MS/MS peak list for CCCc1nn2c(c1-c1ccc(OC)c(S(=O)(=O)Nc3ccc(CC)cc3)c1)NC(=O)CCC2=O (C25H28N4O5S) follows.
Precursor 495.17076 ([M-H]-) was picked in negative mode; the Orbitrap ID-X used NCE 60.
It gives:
Large: 310.11967 [C17H16N3O3-]; 266.12955 [C16H16N3O-]; 238.13450 [C15H16N3-]; 120.08139 [C8H10N-]; 282.12450 [C16H16N3O2-]; 296.10404 [C16H14N3O3-]; 96.00861 [C4H2NO2-]
Medium: 228.11378 [C13H14N3O-]; 435.15058 [C23H23N4O3S-]; 119.07357 [C8H9N-]; 312.09897; 200.11869 [C12H14N3-]
